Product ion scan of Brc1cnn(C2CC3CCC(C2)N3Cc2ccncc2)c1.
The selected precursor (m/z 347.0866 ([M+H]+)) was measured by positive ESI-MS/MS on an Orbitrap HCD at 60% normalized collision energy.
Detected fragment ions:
INTENSE, > 30 %: [67.0540 [C5H7+], 92.0492 [C6H6N+], 201.1389 [C13H17N2+]]
MODERATE, 5–30 %: [65.0384 [C5H5+], 80.0492 [C5H6N+], 93.0696 [C7H9+], 94.0649 [C6H8N+], 95.0853 [C7H11+], 107.0601 [C6H7N2+], 121.0759 [C7H9N2+], 159.0916 [C10H11N2+]]
FAINT, ≤ 5 %: [91.0540 [C7H7+]]
